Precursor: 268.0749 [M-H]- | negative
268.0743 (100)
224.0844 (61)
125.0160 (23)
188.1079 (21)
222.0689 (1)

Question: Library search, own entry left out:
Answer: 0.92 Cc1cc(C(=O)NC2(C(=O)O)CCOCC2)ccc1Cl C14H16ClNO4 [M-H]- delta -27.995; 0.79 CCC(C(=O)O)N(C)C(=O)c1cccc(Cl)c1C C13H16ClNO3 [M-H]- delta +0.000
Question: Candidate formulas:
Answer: C13H16ClNO3 (+1.1 ppm), C6H16ClN7OS (-1.4 ppm), C11H18ClF2NS (+1.9 ppm), C9H14F3N3OS (+4.5 ppm), C7H17ClN5O2P (+5.0 ppm); 24 CHNOPSFCl formulas within 10 ppm
Question: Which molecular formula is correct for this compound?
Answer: C13H16ClNO3
Question: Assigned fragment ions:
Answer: 224.0844 C12H15ClNO-; 188.1079 C12H14NO-; 125.0160 C7H6Cl-
Question: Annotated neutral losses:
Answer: CO2 (carbon dioxide) to 224.0844
Question: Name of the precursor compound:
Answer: (2R)-2-[(3-chloro-2-methylphenyl)formamido]-3-methylbutanoic acid
Question: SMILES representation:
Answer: Cc1c(Cl)cccc1C(=O)NC(C(=O)O)C(C)C
Question: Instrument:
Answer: Bruker timsTOF Pro 2
Question: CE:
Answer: 20 eV
Question: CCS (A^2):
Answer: 229.7
